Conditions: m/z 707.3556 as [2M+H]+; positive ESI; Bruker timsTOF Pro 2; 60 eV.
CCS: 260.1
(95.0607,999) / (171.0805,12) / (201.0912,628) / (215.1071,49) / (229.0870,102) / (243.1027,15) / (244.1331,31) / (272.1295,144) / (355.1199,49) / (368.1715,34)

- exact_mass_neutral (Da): 353.1739
- Formula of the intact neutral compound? C20H23N3O3
- Structure, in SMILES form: CN(Cc1cnn(C)c1)C(=O)COc1ccc2oc3c(c2c1)CCCC3
